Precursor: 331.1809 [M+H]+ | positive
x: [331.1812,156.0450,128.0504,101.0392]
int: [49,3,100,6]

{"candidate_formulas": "C11H27FN4O4S (-0.2 ppm), C22H22N2O (+1.2 ppm), C13H28ClFN2O4 (+4.4 ppm); 36 CHNOPSFCl formulas within 10 ppm", "formula": "C22H22N2O", "fragments": "128.0504 C9H6N+; 101.0392 C8H5+", "rdbe": "13", "groups": "amide, benzene ring, pyridine, piperidine", "smiles": "O=C(c1nccc2ccccc12)N1CCC(Cc2ccccc2)CC1", "instrument": "Bruker timsTOF Pro 2", "collision_energy": "20/40/60 eV combined", "ccs": "184.0"}
